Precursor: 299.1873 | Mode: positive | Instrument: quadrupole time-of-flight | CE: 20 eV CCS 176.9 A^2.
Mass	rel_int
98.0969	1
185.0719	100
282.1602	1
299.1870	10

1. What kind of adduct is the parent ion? [M+H]+
2. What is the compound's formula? C17H22N4O
3. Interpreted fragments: 185.0719 C11H9N2O+
4. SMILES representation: Cc1cnn(-c2ccc(C(=O)N3CCC(N)CC3C)cc2)c1
